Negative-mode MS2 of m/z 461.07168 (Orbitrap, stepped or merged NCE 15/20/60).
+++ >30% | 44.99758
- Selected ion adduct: [M+HCOO]-
- What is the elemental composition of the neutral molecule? C20H21BrN2O3
- Which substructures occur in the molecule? ketone, alcohol, benzene ring, pyrazole, aryl bromide
- What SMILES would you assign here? CC(=O)c1c(C)nn(CC(O)COc2ccc3cc(Br)ccc3c2)c1C
